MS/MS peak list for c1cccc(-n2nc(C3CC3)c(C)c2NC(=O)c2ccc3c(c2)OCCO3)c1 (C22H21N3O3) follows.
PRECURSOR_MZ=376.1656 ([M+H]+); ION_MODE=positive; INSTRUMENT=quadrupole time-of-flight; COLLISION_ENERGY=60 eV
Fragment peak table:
+++ (over 30%) at m/z 107.013, 135.044, 163.040.
++ (5 to 30%) at m/z 79.054.
+ (up to 5%) at m/z 77.039, 79.018.
